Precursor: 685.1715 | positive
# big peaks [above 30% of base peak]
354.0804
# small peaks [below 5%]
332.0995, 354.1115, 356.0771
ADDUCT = [2M+Na]+
NEUTRAL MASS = 331.0915
FORMULA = C12H15F2N5O2S
INSTRUMENT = Bruker timsTOF Pro 2
COLLISION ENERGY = 20/40/60 eV combined
CCS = 250.5
